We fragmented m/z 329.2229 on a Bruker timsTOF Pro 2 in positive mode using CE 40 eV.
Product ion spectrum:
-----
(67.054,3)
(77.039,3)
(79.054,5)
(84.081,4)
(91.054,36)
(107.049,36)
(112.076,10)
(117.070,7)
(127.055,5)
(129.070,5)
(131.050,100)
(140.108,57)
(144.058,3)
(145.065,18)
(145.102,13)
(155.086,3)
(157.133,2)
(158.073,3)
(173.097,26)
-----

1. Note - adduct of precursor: [M+H]+
2. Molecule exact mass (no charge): 328.2151
3. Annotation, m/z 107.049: C7H7O+
4. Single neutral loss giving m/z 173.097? C8H16N2O
5. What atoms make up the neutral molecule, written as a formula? C20H28N2O2
6. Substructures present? lactam; secondary amine; benzene ring
7. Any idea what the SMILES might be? O=C1CCCCN1CCCNC1CC2(CCC2)Oc2ccccc21
